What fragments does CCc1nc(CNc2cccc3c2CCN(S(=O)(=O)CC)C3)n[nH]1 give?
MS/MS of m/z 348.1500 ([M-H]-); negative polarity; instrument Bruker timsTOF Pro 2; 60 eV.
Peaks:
63.9638 | 100 (O2S-)
78.9738 | 18 (HNO2S-)
79.9822 | 60 (H2NO2S-)
81.0342 | 3
93.0018 | 70 (C2H5O2S-)
108.0129 | 36 (C2H6NO2S-)
130.0655 | 3 (C9H8N-)
131.0583 | 2
131.0631 | 10
145.0758 | 23 (C9H9N2-)
254.1427 | 4 (C14H16N5-)
Ion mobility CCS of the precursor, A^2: 183.9
